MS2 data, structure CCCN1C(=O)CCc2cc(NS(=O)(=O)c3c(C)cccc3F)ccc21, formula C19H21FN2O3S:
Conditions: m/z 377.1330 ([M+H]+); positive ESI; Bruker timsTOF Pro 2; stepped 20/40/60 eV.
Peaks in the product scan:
Strong: 161.0717 162.0793 [C9H10N2O+] 204.1264 377.1340 [C19H22FN2O3S+] | Medium: 133.0765 [C8H9N2+] 335.0871 [C16H16FN2O3S+]
CCS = 193.0
